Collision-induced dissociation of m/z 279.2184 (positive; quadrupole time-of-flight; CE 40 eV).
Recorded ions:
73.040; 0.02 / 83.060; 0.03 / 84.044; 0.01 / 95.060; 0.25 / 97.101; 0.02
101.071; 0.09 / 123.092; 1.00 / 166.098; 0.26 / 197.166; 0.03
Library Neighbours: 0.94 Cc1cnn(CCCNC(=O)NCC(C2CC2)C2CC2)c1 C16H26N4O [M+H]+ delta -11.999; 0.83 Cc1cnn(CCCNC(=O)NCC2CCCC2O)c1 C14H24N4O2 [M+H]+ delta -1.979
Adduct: [M+H]+
Candidate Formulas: C15H26N4O (+1.7 ppm), C14H31ClN2O (-4.9 ppm), C14H30O5 (+6.5 ppm), C8H23FN10 (+7.2 ppm); 6 CHNOPSFCl formulas within 10 ppm
Formula: C15H26N4O
Rdbe: 5
Groups: urea, pyrazole
Smiles: CCC1(CNC(=O)NCCCn2cc(C)cn2)CCC1
